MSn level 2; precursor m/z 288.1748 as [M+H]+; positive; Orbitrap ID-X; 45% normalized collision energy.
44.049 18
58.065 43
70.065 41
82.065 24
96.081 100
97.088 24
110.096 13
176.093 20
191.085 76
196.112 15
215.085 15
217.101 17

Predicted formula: C21H21N
Precursor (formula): C21H22N+
To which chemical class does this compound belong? Dibenzocycloheptenes
Which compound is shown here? Cyproheptadine
Structural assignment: CN1CCC(=C2c3ccccc3C=Cc3ccccc32)CC1
